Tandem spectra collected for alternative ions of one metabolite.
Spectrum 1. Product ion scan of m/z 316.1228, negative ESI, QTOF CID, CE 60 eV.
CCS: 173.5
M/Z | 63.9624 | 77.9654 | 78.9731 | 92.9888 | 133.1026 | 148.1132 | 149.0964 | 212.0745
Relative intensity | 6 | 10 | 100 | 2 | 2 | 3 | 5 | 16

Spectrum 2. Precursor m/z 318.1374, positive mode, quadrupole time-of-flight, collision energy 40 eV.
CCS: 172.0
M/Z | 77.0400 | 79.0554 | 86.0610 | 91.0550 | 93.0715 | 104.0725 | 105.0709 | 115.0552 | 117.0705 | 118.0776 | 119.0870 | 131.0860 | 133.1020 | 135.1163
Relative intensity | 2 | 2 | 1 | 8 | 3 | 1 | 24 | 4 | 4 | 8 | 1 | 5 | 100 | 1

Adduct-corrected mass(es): 317.1301 from 316.1228 as [M-H]-, 317.1301 from 318.1374 as [M+H]+.
Q: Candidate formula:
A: C14H23NO5S
Q: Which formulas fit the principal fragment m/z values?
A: from the [M+H]+ precursor, 133.1020 C10H13+, 131.0860 C10H11+, 118.0776 C9H10+, 117.0705 C9H9+, 115.0552 C9H7+
Q: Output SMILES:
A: Cc1cc(C)c(C)c(S(=O)(=O)NCC(O)(CO)CO)c1C
